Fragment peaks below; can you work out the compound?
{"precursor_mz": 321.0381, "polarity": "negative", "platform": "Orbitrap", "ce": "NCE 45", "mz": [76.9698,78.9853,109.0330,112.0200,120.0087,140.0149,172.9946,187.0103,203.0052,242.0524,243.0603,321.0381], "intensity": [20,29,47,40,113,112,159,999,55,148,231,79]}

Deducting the [M-H]- adduct from the precursor gives 321.0381 + 1.0073 = 322.0454 Da.
For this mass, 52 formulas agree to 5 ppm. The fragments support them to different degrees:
C11H15FN2O4S2 -1.1 ppm, 100%
C9H9F3N6O2S -1.9 ppm, 100%
C8H13F3N2O6S +2.3 ppm, 88%
C12H19O4PS2 -2.7 ppm, 91%
C10H13F2N4O2PS -3.5 ppm, 97%
Both C11H15FN2O4S2 and C9H9F3N6O2S account for the product ions equally. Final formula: C11H15FN2O4S2 (-1.1 ppm, RDBE 5).
Breaking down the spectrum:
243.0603 C10H12FN2O2S-, loss of CH2O2S
242.0524 C10H11FN2O2S-, loss of CH3O2S
Assign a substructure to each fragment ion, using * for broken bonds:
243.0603 *Nc1ccc(S(=O)(=O)N2CCCC2)c(F)c1
242.0524 *Nc1ccc(S(=O)(=O)N2CCCC2)c(F)c1
With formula C11H15FN2O4S2, the structure that explains the spectrum is CS(=O)(=O)Nc1ccc(S(=O)(=O)N2CCCC2)c(F)c1.
Isomers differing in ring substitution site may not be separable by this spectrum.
